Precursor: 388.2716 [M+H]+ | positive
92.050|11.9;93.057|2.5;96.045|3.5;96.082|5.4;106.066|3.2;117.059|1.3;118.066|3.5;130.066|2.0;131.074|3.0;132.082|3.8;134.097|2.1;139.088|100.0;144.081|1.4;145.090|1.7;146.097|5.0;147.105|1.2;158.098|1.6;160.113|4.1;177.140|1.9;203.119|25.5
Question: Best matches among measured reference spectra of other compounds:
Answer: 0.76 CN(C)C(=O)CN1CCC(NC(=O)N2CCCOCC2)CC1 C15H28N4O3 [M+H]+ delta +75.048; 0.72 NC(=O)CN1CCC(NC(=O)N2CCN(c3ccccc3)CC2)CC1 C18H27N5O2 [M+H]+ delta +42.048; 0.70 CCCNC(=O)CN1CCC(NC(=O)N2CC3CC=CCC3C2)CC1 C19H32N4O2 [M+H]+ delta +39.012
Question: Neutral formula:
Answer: C21H33N5O2
Question: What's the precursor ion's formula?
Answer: C21H34N5O2+
Question: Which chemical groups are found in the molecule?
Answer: amide, tertiary amine, urea, pyridine, piperidine
Question: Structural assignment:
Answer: CN(C)C(=O)CN1CCC(NC(=O)N2CCC(Cc3cccnc3)CC2)CC1
Question: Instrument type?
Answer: Bruker timsTOF Pro 2
Question: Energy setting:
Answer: 60 eV
Question: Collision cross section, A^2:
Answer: 192.6
